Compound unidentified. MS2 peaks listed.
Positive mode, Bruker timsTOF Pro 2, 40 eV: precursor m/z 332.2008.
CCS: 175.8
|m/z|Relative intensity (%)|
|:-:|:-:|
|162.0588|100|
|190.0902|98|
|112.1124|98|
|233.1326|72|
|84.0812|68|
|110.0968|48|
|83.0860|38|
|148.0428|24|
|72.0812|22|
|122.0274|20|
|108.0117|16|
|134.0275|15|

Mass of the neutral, [M+H]+ basis: 332.2008 - 1.0073 = 331.1935 Da
Candidate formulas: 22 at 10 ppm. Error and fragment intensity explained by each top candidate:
C23H25NO -0.3 ppm, 56%
C13H23F2N7O +0.9 ppm, 96%
C15H29N3O3S +1.7 ppm, 100%
C16H22FN7 +4.4 ppm, 93%
We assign C15H29N3O3S, which fits the MS/MS peaks best (+1.7 ppm; RDBE = 3).
How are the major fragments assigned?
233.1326 C10H21N2O2S+, loss of C5H9NO
190.0902 C8H16NO2S+, loss of C7H14N2O
162.0588 C6H12NO2S+, loss of C9H18N2O
148.0428 C5H10NO2S+, loss of C10H20N2O
112.1124 C7H14N+, loss of C8H16N2O3S
110.0968 C7H12N+, loss of C8H18N2O3S
84.0812 C5H10N+, loss of C10H20N2O3S; tetrahydropyridinium (piperidine type)
83.0860 C6H11+, loss of C9H19N3O3S
72.0812 C4H10N+, loss of C11H20N2O3S
Matched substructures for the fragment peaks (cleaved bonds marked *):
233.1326 *C(C)NC1CCN(S(C)(=O)=O)CC1CC
190.0902 *C1CCN(S(C)(=O)=O)CC1CC
148.0428 *C(CC)CN(*)S(C)(=O)=O
112.1124 *C1CCN(*)CC1CC
Everything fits CCC1CN(S(C)(=O)=O)CCC1NC(C)C(=O)N1CCCC1, a C15H29N3O3S molecule.
